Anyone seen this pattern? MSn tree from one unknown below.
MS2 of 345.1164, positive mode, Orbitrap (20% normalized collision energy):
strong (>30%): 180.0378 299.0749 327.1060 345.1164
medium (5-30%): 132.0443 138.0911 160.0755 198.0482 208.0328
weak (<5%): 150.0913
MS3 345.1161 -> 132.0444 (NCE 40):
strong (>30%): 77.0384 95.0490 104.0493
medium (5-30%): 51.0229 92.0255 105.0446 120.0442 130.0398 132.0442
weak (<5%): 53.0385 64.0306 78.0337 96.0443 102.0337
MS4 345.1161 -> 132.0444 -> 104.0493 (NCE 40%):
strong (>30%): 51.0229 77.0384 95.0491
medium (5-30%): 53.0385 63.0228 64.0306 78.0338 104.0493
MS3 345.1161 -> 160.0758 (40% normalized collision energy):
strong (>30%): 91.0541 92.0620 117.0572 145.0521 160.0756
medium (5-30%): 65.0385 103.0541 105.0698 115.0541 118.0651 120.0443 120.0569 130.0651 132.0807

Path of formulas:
C14H16F3N4O3+ -(C6H10F3N3O2)-> C8H6NO+ -(CO)-> C7H6N+
C14H16F3N4O3+ -(C4H6F3N3O2)-> C10H10NO+
- Which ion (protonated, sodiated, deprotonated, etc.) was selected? [M+H]+
- Empirical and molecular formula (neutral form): C14H15F3N4O3
- Structure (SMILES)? CCOc1ccccc1NC(=O)Cn1nc(C(F)(F)F)n(C)c1=O
